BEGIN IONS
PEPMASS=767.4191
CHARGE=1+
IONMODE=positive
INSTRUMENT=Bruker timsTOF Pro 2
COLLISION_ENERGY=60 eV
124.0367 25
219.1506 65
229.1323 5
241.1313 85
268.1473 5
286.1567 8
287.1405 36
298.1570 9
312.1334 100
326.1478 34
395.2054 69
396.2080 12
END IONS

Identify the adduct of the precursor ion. [2M+Na]+
Mass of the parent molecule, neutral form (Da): 372.2161
Proposed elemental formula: C20H28N4O3
Predicted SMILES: n1oc(NC(=O)CN(C)CC(=O)Nc2c(C)cc(C)cc2C)cc1C(C)C
